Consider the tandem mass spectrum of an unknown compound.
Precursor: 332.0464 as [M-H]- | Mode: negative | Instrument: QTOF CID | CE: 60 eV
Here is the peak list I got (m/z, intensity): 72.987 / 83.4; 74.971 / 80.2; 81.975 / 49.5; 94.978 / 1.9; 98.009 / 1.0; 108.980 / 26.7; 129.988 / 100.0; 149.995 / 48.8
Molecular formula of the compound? C11H13F2N5OS2. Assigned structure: Cc1cnc(C(C)(C)NC(=O)Nc2nnc(C(F)F)s2)s1.
